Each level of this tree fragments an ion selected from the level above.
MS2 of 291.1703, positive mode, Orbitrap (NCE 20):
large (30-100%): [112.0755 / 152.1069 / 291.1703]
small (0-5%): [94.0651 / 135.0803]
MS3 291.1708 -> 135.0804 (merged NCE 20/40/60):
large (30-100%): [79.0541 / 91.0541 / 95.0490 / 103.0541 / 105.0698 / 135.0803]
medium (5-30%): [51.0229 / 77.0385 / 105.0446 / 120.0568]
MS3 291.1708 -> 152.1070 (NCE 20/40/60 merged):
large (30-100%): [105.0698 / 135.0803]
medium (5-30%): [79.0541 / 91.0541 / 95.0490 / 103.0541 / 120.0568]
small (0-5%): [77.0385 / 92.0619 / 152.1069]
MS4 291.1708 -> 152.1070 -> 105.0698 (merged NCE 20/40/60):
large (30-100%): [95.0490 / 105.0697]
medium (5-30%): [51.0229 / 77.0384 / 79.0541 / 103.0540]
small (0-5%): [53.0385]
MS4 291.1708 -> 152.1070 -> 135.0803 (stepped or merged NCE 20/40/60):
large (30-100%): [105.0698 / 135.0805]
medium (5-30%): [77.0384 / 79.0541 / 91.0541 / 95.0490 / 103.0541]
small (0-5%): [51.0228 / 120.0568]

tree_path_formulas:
C16H23N2O3+ -(C7H12N2O2)-> C9H11O+
C16H23N2O3+ -(C7H9NO2)-> C9H14NO+ -(CH5NO)-> C8H9+
C16H23N2O3+ -(C7H9NO2)-> C9H14NO+ -(H3N)-> C9H11O+
1. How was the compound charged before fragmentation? [M+H]+
2. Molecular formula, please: C16H22N2O3
3. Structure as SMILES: COc1cccc(CCNC(=O)C2CC3OCCC3N2)c1
